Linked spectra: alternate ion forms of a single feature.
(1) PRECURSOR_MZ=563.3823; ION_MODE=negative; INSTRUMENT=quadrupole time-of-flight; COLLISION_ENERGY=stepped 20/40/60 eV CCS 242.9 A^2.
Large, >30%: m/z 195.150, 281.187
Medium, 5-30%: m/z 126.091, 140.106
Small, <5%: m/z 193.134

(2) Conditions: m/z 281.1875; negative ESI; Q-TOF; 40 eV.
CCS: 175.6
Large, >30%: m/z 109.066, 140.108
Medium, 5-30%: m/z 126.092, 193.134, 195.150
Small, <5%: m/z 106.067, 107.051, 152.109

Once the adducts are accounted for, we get 282.1948 from 563.3823 as [2M-H]-; 282.1948 from 281.1875 as [M-H]-.
Question: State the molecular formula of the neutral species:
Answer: C15H26N2O3
Question: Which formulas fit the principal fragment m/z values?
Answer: from the [2M-H]- precursor, 281.187 C15H25N2O3-; 195.150 C11H19N2O-; 193.134 C11H17N2O-; 140.106 C8H14NO-; 126.091 C7H12NO-
Question: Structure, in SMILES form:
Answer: CC(CC(=O)O)N1CCN(C(=O)CCC2CCC2)CC1
